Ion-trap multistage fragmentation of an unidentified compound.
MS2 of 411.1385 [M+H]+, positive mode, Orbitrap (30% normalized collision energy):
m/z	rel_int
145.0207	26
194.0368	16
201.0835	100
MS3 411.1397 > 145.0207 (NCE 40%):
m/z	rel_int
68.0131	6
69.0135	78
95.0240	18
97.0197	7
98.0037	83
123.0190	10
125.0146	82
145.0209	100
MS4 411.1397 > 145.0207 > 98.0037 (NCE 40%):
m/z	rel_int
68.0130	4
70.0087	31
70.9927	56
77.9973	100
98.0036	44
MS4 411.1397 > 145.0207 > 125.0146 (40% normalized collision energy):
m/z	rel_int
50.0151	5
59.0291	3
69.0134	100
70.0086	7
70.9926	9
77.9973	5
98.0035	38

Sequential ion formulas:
C19H22ClF2N4O2+ -(C14H19ClN2O)-> C5H3F2N2O+ -(CH2FN)-> C4HFNO+
C19H22ClF2N4O2+ -(C14H19ClN2O)-> C5H3F2N2O+ -(FH)-> C5H2FN2O+
Best-fit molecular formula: C19H21ClF2N4O2. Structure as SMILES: C(=O)(NC1CCN(c2ccc(Cl)cc2)C1=O)c1cnn(CC(C)C)c1C(F)F.
